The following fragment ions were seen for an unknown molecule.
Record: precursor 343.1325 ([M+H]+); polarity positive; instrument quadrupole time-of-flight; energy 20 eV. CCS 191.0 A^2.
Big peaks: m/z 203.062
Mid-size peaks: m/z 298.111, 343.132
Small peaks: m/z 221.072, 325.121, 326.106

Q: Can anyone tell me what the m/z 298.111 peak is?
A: C15H13FN5O+
Q: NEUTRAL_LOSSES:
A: CH3NO (formamide (or NH3 + CO)) to 298.111
Q: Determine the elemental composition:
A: C16H15FN6O2
Q: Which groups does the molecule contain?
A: amide; benzene ring; pyrazole; aryl fluoride
Q: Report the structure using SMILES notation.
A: Cc1cc(C(=O)Nc2cnn(CC(N)=O)c2)nn1-c1ccc(F)cc1
